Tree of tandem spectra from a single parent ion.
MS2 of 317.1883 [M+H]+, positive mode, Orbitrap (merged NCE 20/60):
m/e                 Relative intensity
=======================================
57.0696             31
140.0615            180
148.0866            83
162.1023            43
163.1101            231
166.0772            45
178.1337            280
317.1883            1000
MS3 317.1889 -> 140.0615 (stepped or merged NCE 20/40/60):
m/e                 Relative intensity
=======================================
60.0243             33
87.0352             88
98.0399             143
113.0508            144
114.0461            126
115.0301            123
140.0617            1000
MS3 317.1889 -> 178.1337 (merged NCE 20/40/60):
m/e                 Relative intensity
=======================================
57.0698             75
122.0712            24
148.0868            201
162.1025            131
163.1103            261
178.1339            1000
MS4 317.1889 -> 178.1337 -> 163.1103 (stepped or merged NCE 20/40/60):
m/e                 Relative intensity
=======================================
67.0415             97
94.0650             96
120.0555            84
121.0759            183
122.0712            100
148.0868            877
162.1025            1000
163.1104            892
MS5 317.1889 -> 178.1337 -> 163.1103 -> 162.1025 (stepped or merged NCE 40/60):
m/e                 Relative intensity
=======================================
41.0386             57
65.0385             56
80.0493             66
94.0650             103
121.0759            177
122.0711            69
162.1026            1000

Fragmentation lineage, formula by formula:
C16H22FN6+ -(C10H15N3)-> C6H7FN3+
C16H22FN6+ -(C6H6FN3)-> C10H16N3+ -(CH3)-> C9H13N3+ -(H)-> C9H12N3+
- What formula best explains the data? C16H21FN6
- Give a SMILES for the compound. CC(C)(C)c1ccc(N2CCN(c3ncc(F)cn3)CC2)nn1
